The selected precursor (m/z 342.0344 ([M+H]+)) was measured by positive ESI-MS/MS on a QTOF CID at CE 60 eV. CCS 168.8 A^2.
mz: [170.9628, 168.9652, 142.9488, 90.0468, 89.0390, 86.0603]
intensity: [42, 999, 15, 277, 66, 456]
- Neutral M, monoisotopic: 341.0263
- Which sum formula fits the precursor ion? C14H17BrNO4+
- Assign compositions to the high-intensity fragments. 168.9652 C7H6Br+, 90.0468 C7H6+, 89.0390 C7H5+, 86.0603 C4H8NO+
- Can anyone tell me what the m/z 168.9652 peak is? C7H6Br+
- Interpret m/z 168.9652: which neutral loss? C7H11NO4
- From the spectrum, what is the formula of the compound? C14H16BrNO4
- What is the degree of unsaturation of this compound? 7
- Functional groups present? carboxylic acid; amide; benzene ring; morpholine; aryl bromide
- Report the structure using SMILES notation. O=C(O)CC1COCCN1C(=O)Cc1ccc(Br)cc1
- Compound: 2-{4-[2-(4-bromophenyl)acetyl]morpholin-3-yl}acetic acid
